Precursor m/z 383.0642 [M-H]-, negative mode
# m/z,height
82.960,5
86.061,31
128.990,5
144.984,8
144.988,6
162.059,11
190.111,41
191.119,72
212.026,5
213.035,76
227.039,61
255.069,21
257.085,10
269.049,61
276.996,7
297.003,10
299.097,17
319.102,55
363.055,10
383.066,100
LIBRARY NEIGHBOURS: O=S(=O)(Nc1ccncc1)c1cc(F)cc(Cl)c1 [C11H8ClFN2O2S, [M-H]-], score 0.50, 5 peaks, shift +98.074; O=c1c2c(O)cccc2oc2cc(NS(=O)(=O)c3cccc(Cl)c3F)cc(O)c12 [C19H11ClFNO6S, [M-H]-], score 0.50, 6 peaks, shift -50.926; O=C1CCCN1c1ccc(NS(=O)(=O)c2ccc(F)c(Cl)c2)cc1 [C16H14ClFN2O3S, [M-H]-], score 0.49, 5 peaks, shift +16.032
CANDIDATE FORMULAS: C14H13FN4O8 (-0.7 ppm), C17H18ClFN2O3S (+1.1 ppm), C20H14F2N2O2S (-7.6 ppm); 200 CHNOPSFCl formulas within 10 ppm
FORMULA: C17H18ClFN2O3S
GROUPS: amide; aniline nitrogen; sulfonamide; benzene ring; aryl fluoride; aryl chloride
NAME: N-{[3-(3-chloro-2-fluorobenzenesulfonamido)phenyl]methyl}-N-ethylacetamide
SMILES: CCN(Cc1cccc(NS(=O)(=O)c2cccc(Cl)c2F)c1)C(C)=O
INSTRUMENT: Bruker timsTOF Pro 2
COLLISION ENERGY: 40 eV
CCS: 185.7
